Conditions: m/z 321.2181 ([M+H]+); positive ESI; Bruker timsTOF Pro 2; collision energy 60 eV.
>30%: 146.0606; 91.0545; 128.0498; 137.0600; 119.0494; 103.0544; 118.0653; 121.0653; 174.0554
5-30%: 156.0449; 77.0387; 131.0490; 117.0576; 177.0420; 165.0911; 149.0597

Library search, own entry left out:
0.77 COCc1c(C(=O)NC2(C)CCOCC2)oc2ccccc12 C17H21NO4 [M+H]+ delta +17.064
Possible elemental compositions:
C15H29FN2O4 (-1.0 ppm), C18H28N2O3 (+2.6 ppm), C16H30F2N2S (+3.3 ppm), C13H29ClN6O (+5.3 ppm), C13H26F2N6O (-8.7 ppm); 15 CHNOPSFCl formulas within 10 ppm
Molecular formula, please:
C18H28N2O3
Note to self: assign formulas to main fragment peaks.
137.0600 C8H9O2+, 121.0653 C8H9O+, 119.0494 C8H7O+, 103.0544 C8H7+, 91.0545 C7H7+
Putative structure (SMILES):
CCOc1cc2c(cc1OCC)CN(C(=O)CC(C)(C)N)CC2
